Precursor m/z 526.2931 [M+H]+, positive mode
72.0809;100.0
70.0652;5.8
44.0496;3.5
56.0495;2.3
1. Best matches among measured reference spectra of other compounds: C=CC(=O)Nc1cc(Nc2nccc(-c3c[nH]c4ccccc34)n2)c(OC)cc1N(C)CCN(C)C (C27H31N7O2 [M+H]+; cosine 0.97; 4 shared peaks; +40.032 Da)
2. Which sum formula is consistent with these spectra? C30H35N7O2
3. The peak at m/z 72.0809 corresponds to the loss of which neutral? C26H26N6O2
4. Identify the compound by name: Almonertinib
5. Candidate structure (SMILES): C=CC(=O)Nc1cc(Nc2nccc(-c3cn(C4CC4)c4ccccc34)n2)c(OC)cc1N(C)CCN(C)C
6. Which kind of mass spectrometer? Orbitrap ID-X
7. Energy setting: NCE 60%
